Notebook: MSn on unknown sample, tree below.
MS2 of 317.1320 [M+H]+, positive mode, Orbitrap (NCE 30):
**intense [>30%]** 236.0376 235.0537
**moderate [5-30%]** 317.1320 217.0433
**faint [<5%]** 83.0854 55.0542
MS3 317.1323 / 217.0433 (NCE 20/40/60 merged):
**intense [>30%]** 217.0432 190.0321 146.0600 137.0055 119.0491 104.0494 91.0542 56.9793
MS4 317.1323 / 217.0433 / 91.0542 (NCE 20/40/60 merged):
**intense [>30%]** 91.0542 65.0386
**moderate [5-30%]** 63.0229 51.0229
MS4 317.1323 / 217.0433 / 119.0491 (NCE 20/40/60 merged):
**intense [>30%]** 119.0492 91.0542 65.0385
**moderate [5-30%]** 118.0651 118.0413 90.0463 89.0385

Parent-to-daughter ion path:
C17H21N2O2S+, minus C6H12O gives C11H9N2OS+, minus C4H2N2OS gives C7H7+
- Determine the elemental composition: C17H20N2O2S
- Any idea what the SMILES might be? COc1ccccc1-c1nc(C(=O)NC2CCCCC2)cs1
- Exam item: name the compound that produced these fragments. N-cyclohexyl-2-(2-methoxyphenyl)-1,3-thiazole-4-carboxamide
